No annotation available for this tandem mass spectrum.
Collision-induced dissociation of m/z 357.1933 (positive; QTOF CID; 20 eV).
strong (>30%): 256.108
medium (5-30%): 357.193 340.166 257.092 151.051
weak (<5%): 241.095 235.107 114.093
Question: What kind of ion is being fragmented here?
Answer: [M+H]+
Question: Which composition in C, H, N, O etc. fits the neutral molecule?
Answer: C19H24N4O3
Question: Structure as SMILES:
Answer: CC(=O)N(Cc1ccc(NC(=O)c2cc(C(N)=O)cn2C)cc1)C(C)C
Question: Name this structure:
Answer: 1-methyl-N2-(4-{[N-(propan-2-yl)acetamido]methyl}phenyl)-1H-pyrrole-2,4-dicarboxamide
